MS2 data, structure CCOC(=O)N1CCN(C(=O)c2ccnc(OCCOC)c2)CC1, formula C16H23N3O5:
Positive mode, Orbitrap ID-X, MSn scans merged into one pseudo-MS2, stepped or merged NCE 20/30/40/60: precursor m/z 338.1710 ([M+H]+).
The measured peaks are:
tall	59.049 [C3H7O+] 94.029 [C5H4NO+] 122.024 [C6H4NO2+] 280.129 [C13H18N3O4+] 338.171 [C16H24N3O5+]
medium	148.039 [C8H6NO2+] 165.066 [C8H9N2O2+] 208.108 [C10H14N3O2+] 234.087 [C11H12N3O3+] 234.124 [C12H16N3O2+] 252.098 [C11H14N3O4+] 306.145 [C15H20N3O4+]
